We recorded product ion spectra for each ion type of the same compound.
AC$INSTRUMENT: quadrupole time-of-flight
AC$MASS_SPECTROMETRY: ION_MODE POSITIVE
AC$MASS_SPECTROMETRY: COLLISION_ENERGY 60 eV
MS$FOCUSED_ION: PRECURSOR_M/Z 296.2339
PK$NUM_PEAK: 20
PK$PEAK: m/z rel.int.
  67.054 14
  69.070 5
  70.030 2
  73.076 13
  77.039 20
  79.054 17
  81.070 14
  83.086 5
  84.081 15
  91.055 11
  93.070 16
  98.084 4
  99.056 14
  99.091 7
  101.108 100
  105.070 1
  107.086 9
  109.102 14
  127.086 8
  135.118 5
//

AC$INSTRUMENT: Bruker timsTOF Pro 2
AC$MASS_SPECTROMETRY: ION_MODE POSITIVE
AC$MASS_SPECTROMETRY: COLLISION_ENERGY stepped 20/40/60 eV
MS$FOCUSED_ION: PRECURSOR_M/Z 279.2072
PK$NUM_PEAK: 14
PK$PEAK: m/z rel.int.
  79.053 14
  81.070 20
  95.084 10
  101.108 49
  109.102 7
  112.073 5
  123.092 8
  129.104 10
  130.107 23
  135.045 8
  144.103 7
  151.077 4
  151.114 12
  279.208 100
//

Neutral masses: 295.2266 from 296.2339 as [M+H]+; 295.2265 from 279.2072 as [M+H-NH3]+.
FORMULA: C16H29N3O2
FRAGMENTS: from the [M+H-NH3]+ precursor, 151.114 C10H15O+; 101.108 C5H13N2+; 95.084 C7H11+; 81.070 C6H9+; 79.053 C6H7+
SMILES: N1(C(N)=O)CCCN(C(=O)CC(C)C2CCCCC2)CC1
